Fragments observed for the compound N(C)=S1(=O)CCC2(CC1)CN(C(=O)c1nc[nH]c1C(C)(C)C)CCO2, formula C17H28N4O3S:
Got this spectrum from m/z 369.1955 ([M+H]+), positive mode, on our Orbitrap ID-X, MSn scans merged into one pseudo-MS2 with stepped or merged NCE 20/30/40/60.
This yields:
Large [> 30 %]:
290.186 [C16H24N3O2+] 248.176 [C14H22N3O+] 234.197 [C14H24N3+] 191.154 177.139 169.097 151.087 [C8H11N2O+] 108.068 [C6H8N2+] 93.045
Medium [5–30 %]:
192.126 [C11H16N2O+] 177.102 [C10H13N2O+] 161.107 136.063 [C7H8N2O+] 135.092 [C8H11N2+] 121.076 [C7H9N2+] 95.024 [C4H3N2O+]
